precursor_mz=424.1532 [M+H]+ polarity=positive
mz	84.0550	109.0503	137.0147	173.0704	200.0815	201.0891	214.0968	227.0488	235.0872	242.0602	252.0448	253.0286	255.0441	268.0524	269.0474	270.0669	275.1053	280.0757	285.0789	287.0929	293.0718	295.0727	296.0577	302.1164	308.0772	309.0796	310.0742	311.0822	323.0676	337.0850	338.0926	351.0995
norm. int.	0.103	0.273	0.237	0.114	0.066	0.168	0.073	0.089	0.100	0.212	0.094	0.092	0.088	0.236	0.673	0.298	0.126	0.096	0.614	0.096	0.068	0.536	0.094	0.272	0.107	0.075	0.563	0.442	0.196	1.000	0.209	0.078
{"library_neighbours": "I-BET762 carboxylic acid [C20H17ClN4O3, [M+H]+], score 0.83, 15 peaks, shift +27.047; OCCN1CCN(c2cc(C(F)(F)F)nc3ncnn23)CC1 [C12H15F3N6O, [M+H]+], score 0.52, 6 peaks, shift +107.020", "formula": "C22H22ClN5O2", "fragments": "337.0850 C18H14ClN4O+; 310.0742 C17H13ClN3O+; 285.0789 C16H14ClN2O+", "smiles": "n12c(C)nnc1C(CC(=O)NCC)N=C(c1ccc(Cl)cc1)c1cc(OC)ccc1-2", "instrument": "Orbitrap ID-X", "collision_energy": "NCE 60"}
